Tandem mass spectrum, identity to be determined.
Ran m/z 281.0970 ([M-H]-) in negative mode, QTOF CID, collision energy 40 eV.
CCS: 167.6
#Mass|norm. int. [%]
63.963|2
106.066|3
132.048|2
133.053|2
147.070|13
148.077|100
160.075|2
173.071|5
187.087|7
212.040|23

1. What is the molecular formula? C13H18N2O3S
2. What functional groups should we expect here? amide, sulfonamide, benzene ring
3. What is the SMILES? CC(=O)N(C)c1ccc(S(=O)(=O)NC2(C)CC2)cc1
